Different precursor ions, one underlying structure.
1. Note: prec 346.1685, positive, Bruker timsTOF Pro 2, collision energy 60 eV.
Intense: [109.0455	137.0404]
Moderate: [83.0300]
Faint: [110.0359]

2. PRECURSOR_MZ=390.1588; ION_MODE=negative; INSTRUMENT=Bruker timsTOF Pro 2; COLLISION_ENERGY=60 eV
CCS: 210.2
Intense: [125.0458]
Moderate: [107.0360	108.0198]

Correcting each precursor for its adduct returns 345.1612 from 346.1685 as [M+H]+, 345.1606 from 390.1588 as [M+HCOO]-.
Question: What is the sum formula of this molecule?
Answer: C17H20FN5O2
Question: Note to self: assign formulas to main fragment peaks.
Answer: from the [M+H]+ precursor, 137.0404 C8H6FO+, 109.0455 C7H6F+
Question: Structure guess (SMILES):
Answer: c1ccc(C(=O)N2CCC(n3cnc(C(N)=O)c3N)CC2)c(F)c1C
